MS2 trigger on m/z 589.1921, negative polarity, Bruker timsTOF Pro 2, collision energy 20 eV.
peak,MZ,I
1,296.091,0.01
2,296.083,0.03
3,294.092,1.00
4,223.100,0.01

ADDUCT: [2M-H]-
FORMULA: C13H17N3O3S
FRAGMENTS: 294.092 C13H16N3O3S-
RDBE: 7
